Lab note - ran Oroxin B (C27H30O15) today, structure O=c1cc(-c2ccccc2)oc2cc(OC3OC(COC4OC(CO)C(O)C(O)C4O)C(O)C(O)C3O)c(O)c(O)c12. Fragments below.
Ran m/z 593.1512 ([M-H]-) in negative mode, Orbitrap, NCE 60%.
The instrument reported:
intense (above 30% of base peak): 269.0444 [C15H9O5-]
moderate (5-30%): 251.0341 [C15H7O4-], 241.0495 [C14H9O4-], 223.0394 [C14H7O3-]
faint (below 5%): 225.0547 [C14H9O3-], 197.0600, 169.0652, 136.9875
